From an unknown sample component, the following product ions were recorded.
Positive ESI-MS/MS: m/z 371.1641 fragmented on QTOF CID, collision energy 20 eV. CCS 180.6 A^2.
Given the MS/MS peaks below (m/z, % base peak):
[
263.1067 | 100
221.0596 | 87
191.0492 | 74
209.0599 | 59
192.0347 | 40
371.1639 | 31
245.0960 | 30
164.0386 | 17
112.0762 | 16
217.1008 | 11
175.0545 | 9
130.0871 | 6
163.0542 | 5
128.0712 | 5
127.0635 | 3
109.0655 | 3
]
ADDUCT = [M+H]+
FORMULA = C17H26N2O5S
SMILES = CCC(CNS(=O)(=O)N1CCC(C(=O)O)CC1)Oc1cccc(C)c1
NAME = 1-{[2-(3-methylphenoxy)butyl]sulfamoyl}piperidine-4-carboxylic acid
